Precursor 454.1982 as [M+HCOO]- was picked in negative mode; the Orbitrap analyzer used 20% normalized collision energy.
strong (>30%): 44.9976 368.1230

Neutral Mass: 409.2002
Formula: C23H27N3O4
Rdbe: 12
